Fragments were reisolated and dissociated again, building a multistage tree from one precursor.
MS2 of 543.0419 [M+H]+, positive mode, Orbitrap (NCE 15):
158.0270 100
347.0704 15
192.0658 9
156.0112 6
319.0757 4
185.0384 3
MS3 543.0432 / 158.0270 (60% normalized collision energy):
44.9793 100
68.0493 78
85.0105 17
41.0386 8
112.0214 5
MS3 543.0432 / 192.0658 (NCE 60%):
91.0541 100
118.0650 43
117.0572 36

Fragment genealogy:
C18H19N6O8S3+, minus C12H11N5O6S2 gives C6H8NO2S+
C18H19N6O8S3+, minus C8H9N5O5S3 gives C10H10NO3+
{"formula": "C18H18N6O8S3", "smiles": "O=C(O)C1=C(CSc2nnnn2CS(=O)(=O)O)CSC2C(NC(=O)C(O)c3ccccc3)C(=O)N12", "name": "Cefonicid"}
